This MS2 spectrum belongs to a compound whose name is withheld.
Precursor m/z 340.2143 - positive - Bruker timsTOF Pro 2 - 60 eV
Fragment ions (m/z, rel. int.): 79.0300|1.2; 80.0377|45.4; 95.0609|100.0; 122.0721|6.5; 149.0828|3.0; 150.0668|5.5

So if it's [M+H]+, the molecule itself is 340.2143 - 1.0073 = 339.2070 Da.
20 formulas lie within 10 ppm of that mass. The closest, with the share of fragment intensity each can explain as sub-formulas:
C16H26FN5O2 -0.1 ppm, 100%
C17H30N3O2P -1.6 ppm, 100%
C18H30ClN3O -2.1 ppm, 100%
C19H25N5O +3.3 ppm, 100%
C16H29N5OS -6.7 ppm, 100%
Result: C19H25N5O (+3.3 ppm, RDBE 10). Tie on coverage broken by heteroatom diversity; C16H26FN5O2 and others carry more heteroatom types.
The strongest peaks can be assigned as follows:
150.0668 C7H8N3O+, loss of C12H18N2
149.0828 C7H9N4+, loss of C12H17NO
122.0721 C6H8N3+, loss of C13H18N2O
80.0377 C4H4N2+, loss of C15H22N3O
Fragmentation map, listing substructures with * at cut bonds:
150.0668 *C(=O)c1cnc(N(C)C)cn1
122.0721 *c1cnc(N(C)C)cn1
80.0377 *c1cnc(*)cn1
Confirmed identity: 5-(2-ethyl-4-phenylpiperazine-1-carbonyl)-N,N-dimethylpyrazin-2-amine, C19H25N5O, c1nc(C(=O)N2CCN(c3ccccc3)CC2CC)cnc1N(C)C
